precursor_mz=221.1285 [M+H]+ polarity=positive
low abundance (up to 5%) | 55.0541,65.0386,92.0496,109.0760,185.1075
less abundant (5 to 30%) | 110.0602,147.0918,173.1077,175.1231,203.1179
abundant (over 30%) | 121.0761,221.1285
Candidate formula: C12H16N2O2
Annotate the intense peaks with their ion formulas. 203.1179 C12H15N2O+; 175.1231 C11H15N2+; 173.1077 C11H13N2+; 121.0761 C7H9N2+; 110.0602 C6H8NO+
Predicted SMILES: Cc1ccc(N2CCC(C(=O)O)CC2)nc1
Which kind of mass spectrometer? Orbitrap ID-X
CE: NCE 20/45/60 merged
